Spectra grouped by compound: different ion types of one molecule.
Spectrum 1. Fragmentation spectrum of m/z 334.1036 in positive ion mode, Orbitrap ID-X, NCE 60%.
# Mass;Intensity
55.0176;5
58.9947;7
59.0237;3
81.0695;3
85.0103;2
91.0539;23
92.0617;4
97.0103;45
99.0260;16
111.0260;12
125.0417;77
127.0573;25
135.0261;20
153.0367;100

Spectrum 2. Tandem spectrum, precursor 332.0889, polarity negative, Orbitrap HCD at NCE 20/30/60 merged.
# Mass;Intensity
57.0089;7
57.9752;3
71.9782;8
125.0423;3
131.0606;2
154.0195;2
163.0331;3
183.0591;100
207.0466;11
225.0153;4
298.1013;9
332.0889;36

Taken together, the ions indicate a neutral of 333.0963 from 334.1036 as [M+H]+; 333.0962 from 332.0889 as [M-H]-.
Determine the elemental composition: C16H19N3OS2. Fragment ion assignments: from the [M-H]- precursor, 225.0153 C9H9N2OS2-, 207.0466 C9H9N3OS-, 183.0591 C8H11N2OS-, 71.9782 CN2S-, 57.0089 CHN2O-. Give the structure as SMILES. C(NC(=S)NNC(=O)c1csc(C)c1CC)c1ccccc1.
